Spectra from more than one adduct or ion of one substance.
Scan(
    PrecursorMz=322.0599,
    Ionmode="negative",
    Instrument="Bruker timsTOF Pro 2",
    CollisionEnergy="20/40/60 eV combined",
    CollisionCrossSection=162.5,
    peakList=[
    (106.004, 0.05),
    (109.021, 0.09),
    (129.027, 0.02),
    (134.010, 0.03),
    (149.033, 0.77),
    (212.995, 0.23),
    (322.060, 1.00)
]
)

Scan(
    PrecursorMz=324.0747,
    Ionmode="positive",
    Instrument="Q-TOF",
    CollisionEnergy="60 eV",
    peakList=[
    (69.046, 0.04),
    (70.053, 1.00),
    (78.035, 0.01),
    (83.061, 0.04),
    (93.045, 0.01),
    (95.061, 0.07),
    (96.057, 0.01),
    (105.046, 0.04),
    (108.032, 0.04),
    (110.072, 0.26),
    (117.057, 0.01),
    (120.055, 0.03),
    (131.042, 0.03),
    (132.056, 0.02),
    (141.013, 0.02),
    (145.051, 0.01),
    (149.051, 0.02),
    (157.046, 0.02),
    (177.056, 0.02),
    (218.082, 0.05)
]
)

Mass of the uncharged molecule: 323.0672 from 322.0599 as [M-H]-, 323.0674 from 324.0747 as [M+H]+.
Formula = C10H12F3N5O2S
Fragments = from the [M-H]- precursor, 212.995 C5H4F3N2O2S-, 149.033 C5H4F3N2-, 109.021 C5H2FN2-
Smiles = c1(NS(=O)(=O)c2cn(C)nc2C(F)(F)F)c(C)n[nH]c1C
Name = N-(3,5-dimethyl-1H-pyrazol-4-yl)-1-methyl-3-(trifluoromethyl)-1H-pyrazole-4-sulfonamide
